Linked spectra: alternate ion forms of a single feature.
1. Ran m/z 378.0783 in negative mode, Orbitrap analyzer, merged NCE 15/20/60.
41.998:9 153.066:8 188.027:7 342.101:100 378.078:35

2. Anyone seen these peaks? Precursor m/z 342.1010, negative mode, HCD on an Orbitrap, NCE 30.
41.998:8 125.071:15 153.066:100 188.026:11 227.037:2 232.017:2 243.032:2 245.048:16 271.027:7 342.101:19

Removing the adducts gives 343.1089 from 378.0783 as [M+Cl]-, 343.1083 from 342.1010 as [M-H]-.
Q: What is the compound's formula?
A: C18H18ClN3O2
Q: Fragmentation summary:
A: from the [M+Cl]- precursor, 342.101 C18H17ClN3O2-; 188.027 C11H7ClN-; 41.998 CNO-
Q: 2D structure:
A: O=C(CNC(=O)c1cncc(-c2ccc(Cl)cc2)c1)NCC1CC1
Q: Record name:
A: 2-{[5-(4-chlorophenyl)pyridin-3-yl]formamido}-N-(cyclopropylmethyl)acetamide
